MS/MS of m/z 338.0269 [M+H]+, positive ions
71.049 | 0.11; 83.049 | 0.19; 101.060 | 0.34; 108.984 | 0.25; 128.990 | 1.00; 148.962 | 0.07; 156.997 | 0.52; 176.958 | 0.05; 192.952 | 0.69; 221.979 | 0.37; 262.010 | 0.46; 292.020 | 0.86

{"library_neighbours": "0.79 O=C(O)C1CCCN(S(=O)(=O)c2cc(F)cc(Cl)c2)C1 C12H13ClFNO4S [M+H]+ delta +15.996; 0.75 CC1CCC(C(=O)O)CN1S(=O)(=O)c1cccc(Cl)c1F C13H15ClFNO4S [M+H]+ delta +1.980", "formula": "C12H13ClFNO5S", "neutral_losses": "CH2O2 (formic acid (or H2O + CO)) to 292.020", "smiles": "O=C(O)C(NS(=O)(=O)c1cccc(Cl)c1F)C1CCOC1", "instrument": "Bruker timsTOF Pro 2", "collision_energy": "20/40/60 eV combined", "ccs": "174.9"}
